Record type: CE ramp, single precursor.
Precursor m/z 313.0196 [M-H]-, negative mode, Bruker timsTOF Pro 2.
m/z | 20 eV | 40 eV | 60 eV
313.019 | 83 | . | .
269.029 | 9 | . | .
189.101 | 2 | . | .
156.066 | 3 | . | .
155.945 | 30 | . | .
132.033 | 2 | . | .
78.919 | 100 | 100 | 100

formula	C12H15BrN2O3
smiles	CC(C)CC(NC(=O)c1ccncc1Br)C(=O)O
